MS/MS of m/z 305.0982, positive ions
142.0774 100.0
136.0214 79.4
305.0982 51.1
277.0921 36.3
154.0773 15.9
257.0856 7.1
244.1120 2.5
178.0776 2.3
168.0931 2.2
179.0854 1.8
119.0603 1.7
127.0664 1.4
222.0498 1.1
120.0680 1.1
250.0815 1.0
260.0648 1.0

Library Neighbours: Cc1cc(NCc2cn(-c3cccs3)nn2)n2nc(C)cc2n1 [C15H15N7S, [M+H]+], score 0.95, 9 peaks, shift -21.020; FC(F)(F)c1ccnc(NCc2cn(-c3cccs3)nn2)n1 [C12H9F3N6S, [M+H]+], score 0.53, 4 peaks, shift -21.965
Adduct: [M+H]+
Formula: C13H13FN6S
Fragments: 154.0773 C7H9FN3+, 142.0774 C6H9FN3+
Rdbe: 10
Smiles: CCc1ncnc(NCc2cn(-c3cccs3)nn2)c1F
Instrument: Orbitrap ID-X
Collision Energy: NCE 20
